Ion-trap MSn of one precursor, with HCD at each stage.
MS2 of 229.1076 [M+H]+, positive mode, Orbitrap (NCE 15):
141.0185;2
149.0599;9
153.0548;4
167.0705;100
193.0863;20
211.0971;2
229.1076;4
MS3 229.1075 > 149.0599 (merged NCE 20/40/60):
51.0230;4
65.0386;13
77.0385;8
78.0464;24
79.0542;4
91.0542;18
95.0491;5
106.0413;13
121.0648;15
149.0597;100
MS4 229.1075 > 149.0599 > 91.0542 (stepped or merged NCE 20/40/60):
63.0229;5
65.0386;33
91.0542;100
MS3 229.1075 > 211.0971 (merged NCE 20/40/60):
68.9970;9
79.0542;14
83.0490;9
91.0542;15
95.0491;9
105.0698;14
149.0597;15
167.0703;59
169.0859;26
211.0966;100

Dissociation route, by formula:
C11H17O5+ -(C2H8O3)-> C9H9O2+ -(C2H2O2)-> C7H7+
C11H17O5+ -(H2O)-> C11H15O4+
1. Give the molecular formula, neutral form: C11H16O5
2. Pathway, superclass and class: Polyketides / Cyclic polyketides / 2-pyrone derivatives
3. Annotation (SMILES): COc1cc(=O)oc(C(C)C(C)O)c1CO
4. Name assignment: (7S,8R)-(-)-Chlamydospordiol
5. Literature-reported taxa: Gibberella tricincta
